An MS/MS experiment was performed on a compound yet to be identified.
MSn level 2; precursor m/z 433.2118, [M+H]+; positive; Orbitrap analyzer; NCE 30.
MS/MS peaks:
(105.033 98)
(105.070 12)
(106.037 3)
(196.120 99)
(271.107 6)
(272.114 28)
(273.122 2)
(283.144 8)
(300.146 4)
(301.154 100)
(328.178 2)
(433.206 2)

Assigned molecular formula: C26H28N2O4. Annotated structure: c1cccc(C(=O)Nc2cc(OCC)c(NC(=O)CCc3ccccc3)cc2OCC)c1.
